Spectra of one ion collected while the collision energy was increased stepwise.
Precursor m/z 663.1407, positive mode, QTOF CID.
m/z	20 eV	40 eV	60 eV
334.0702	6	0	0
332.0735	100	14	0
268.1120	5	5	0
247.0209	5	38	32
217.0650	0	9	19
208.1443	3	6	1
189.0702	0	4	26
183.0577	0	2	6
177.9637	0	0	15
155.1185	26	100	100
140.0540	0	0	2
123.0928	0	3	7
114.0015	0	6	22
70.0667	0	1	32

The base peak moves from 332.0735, C12H18N3O4S2+, at the lowest energy to 155.1185, C8H15N2O+, at the highest.
{"adduct": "[2M+H]+", "formula": "C12H17N3O4S2", "smiles": "C1CCC(C(=O)NC2CC2)N1S(=O)(=O)c1sc(=O)[nH]c1C"}
